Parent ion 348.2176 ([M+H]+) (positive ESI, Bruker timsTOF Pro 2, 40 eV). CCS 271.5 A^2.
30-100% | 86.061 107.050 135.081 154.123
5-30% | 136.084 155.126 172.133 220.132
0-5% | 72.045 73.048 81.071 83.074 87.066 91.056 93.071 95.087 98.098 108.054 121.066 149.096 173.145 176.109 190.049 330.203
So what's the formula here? C20H29NO4
Give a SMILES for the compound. CCOc1ccc(CCC(=O)N2CCOCC2C2CCCC2O)cc1
